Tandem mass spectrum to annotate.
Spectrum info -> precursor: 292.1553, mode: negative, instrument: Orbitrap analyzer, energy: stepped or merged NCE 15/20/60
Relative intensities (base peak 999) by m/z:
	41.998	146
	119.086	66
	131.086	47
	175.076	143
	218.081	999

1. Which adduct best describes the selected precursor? [M-H]-
2. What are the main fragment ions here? 218.081 C12H12NO3-, 175.076 C11H11O2-, 131.086 C10H11-, 119.086 C9H11-, 41.998 CNO-
3. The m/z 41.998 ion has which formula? CNO-
4. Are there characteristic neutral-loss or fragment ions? 41.998 = cyanate
5. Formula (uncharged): C16H23NO4
6. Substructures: carboxylic acid; carbamate; benzene ring
7. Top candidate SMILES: Cc1cc(C)cc(CC(NC(=O)OC(C)(C)C)C(=O)O)c1
8. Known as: Boc-Phe(3,5-Me)-OH
